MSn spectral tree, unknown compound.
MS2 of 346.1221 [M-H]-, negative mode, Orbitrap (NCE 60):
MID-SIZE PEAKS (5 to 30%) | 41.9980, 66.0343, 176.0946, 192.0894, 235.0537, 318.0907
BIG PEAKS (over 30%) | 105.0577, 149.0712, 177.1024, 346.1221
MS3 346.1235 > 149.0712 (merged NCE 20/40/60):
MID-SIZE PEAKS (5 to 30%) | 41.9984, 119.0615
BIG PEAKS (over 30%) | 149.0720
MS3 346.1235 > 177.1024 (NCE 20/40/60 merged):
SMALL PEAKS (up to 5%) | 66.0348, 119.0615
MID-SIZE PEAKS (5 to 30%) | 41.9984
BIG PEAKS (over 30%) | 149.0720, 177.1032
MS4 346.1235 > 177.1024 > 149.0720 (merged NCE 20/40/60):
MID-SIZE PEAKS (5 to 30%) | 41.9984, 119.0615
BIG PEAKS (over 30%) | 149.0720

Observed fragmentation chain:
C17H20N3O3S- -(C9H11NO2S)-> C8H9N2O-
C17H20N3O3S- -(C7H7NO2S)-> C10H13N2O- -(C2H4)-> C8H9N2O-
Formula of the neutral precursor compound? C17H21N3O3S. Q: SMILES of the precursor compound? CCN1CCCn2cc(S(=O)(=O)Nc3cccc(C)c3)cc2C1=O. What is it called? 2-ETHYL-N-(3-METHYLPHENYL)-1-OXO-1H,2H,3H,4H,5H-PYRROLO[1,2-A][1,4]DIAZEPINE-8-SULFONAMIDE.
